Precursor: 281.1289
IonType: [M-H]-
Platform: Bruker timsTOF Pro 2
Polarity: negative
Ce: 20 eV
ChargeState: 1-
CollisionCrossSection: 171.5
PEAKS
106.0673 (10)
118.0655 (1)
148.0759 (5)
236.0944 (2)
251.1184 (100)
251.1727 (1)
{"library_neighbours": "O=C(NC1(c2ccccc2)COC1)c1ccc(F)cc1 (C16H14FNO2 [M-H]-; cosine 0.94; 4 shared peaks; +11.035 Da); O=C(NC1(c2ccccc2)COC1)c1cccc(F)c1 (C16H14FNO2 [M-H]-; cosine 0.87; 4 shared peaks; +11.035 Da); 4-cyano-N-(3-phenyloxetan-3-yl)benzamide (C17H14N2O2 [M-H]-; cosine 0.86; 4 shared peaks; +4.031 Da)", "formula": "C17H18N2O2", "fragments": "251.1184 C16H15N2O-, 148.0759 C9H10NO-, 106.0673 C7H8N-", "smiles": "O=C(NC1(c2ccccc2)COC1)c1[nH]ccc1C1CC1"}
